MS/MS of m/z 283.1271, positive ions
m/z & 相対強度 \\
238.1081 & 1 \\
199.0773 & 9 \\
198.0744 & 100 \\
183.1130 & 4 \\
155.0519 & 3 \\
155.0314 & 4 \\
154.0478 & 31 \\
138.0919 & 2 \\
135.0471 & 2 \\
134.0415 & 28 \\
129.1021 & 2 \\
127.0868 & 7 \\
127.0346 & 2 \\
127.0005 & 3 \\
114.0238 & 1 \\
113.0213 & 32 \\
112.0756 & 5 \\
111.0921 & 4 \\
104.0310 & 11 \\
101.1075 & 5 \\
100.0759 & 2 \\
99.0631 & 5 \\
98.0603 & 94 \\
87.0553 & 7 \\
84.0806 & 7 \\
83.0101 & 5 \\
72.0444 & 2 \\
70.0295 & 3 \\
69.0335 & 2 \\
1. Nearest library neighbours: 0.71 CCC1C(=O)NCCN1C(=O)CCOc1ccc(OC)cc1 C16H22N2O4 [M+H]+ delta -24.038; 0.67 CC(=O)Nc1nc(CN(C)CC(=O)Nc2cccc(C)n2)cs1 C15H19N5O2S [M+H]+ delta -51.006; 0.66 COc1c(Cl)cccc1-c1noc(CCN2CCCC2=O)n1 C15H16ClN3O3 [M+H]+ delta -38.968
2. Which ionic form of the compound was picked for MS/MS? [M+H]+
3. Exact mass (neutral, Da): 282.1191
4. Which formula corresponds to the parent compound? C11H17F3N2O3
5. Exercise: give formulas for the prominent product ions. 198.0744 C7H11F3NO2+, 154.0478 C5H7F3NO+, 134.0415 C5H6F2NO+, 113.0213 C3H4F3O+, 98.0603 C5H8NO+
6. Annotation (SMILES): CCC1C(=O)NCCN1C(=O)CCOCC(F)(F)F
7. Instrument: Bruker timsTOF Pro 2
8. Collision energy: 40 eV
9. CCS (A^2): 159.7
